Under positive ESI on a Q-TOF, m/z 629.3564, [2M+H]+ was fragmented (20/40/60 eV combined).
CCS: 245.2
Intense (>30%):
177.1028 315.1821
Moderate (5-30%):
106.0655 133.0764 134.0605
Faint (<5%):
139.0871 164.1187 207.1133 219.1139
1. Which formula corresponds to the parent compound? C17H22N4O2
2. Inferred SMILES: Cc1cnc(C(=O)N2CCOCC2c2c(C)n[nH]c2C)c(C)c1
3. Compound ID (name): 3-(3,5-dimethyl-1H-pyrazol-4-yl)-4-(3,5-dimethylpyridine-2-carbonyl)morpholine
